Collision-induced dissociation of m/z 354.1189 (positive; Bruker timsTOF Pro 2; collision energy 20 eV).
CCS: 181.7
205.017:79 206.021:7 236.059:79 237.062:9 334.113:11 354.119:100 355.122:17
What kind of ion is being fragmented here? [M+H]+. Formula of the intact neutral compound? C17H18ClF2N3O. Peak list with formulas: 334.113 C17H18ClFN3O+; 236.059 C11H11ClN3O+; 205.017 C10H6ClN2O+. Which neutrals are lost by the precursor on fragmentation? FH (hydrogen fluoride) to 334.113. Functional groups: amide; benzene ring; pyrazole; aryl chloride. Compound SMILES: CN(C(=O)c1ccn(-c2ccccc2Cl)n1)C1CCC(F)(F)CC1.
